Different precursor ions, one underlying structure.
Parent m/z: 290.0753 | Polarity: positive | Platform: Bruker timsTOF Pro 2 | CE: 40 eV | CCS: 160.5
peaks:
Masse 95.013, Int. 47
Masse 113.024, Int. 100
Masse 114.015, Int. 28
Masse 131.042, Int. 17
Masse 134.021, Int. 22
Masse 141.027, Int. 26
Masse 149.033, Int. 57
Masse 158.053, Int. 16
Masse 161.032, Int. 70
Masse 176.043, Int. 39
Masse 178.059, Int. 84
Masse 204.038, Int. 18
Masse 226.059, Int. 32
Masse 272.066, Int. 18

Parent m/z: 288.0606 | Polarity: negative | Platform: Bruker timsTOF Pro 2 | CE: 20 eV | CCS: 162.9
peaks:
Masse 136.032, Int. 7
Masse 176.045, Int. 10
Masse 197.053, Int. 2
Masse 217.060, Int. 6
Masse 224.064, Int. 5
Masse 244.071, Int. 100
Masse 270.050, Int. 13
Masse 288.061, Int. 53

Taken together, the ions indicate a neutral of 289.0680 from 290.0753 as [M+H]+, 289.0679 from 288.0606 as [M-H]-.
What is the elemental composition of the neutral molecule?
C11H10F3N3O3
Main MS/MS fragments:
from the [M+H]+ precursor, 178.059 C6H7F3N3+, 161.032 C6H4F3N2+, 149.033 C5H4F3N2+, 113.024 C5H5O3+, 95.013 C5H3O2+
Annotated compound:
2-({[4-(trifluoromethyl)pyrimidin-2-yl]methyl}carbamoyl)cyclopropane-1-carboxylic acid
Inferred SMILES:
O=C(O)C1CC1C(=O)NCc1nccc(C(F)(F)F)n1
